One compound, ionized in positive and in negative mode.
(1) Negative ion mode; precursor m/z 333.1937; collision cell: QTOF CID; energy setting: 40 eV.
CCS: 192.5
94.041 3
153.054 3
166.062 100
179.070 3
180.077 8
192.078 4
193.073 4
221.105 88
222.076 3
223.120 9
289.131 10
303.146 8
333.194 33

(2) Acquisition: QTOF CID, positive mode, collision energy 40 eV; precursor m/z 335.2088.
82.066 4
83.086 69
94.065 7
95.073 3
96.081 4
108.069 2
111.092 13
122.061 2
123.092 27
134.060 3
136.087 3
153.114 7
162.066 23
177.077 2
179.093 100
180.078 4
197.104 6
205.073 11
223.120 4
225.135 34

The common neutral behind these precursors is 334.2010 from 333.1937 as [M-H]-; 334.2015 from 335.2088 as [M+H]+.
FORMULA	C17H26N4O3
FRAGMENTS	from the [M-H]- precursor, 289.131 C14H17N4O3-; 223.120 C10H15N4O2-; 221.105 C10H13N4O2-; 180.077 C8H10N3O2-; 166.062 C7H8N3O2-
NAME	ethyl 3-[1-(2-ethyl-2-methylbut-3-enoyl)piperidin-4-yl]-1H-1,2,4-triazole-5-carboxylate
SMILES	C=CC(C)(CC)C(=O)N1CCC(c2nc(C(=O)OCC)n[nH]2)CC1
